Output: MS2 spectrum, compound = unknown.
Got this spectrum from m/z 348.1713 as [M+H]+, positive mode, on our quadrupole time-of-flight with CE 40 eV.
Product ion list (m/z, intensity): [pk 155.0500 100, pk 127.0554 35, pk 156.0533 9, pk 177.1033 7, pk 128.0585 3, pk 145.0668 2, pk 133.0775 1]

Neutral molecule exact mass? 347.1634
Q: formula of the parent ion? C21H22N3O2+
Key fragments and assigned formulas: 177.1033 C10H13N2O+; 155.0500 C11H7O+; 127.0554 C10H7+
Identify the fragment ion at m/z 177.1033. C10H13N2O+
Neutral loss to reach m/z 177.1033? C11H9NO
Proposed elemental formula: C21H21N3O2
In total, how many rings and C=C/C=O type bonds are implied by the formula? 13
Which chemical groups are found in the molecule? amide, benzene ring, pyridine, morpholine
SMILES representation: O=C(NCc1cccc(N2CCOCC2)n1)c1ccc2ccccc2c1
